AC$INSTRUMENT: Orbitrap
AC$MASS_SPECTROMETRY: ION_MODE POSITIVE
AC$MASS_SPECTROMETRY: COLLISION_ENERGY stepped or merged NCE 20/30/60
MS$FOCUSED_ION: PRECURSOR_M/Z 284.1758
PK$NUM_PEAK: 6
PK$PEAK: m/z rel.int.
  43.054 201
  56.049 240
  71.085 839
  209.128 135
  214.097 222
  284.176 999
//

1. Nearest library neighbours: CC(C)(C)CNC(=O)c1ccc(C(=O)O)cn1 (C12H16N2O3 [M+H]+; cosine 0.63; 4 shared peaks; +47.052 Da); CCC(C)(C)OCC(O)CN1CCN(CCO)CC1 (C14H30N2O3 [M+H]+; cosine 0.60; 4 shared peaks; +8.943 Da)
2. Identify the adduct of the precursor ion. [M+H-H2O]+
3. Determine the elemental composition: C17H23N3O2
4. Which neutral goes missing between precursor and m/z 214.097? C5H10
5. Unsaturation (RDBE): 8
6. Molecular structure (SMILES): c1ccccc1-n1c(=O)c(NC(=O)C(C)CCC)c(C)n1C
7. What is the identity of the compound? N-(1,5-dimethyl-3-oxo-2-phenyl-2,3-dihydro-1H-pyrazol-4-yl)-2-methylpentanamide
